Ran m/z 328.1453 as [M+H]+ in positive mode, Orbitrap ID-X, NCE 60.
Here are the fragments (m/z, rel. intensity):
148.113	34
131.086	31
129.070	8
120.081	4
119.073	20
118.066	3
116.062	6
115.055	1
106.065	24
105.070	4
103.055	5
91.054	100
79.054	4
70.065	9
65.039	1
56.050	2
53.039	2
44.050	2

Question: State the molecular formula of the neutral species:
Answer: C18H18FN3O2
Question: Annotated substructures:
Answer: amide, urea, benzene ring, aryl fluoride
Question: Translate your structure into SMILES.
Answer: NC(=O)c1cc(NC(=O)NC2(Cc3ccccc3)CC2)ccc1F
